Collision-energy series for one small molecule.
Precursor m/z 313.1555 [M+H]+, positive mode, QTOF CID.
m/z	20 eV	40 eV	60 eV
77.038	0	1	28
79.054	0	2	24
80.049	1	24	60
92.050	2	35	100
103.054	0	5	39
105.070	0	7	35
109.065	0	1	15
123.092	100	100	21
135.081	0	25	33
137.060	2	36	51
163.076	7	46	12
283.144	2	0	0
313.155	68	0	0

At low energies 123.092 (C7H11N2+) dominates the spectrum; 92.050 (C6H6N+) does so at high energies.
Fragments	163.076 C10H11O2+; 137.060 C8H9O2+; 135.081 C9H11O+; 123.092 C7H11N2+; 109.065 C7H9O+; 105.070 C8H9+; 103.054 C8H7+; 92.050 C6H6N+
Formula	C18H20N2O3
Smiles	c1c(OC)ccc2c1OCC(C(=O)N(C)Cc1ccccn1)C2
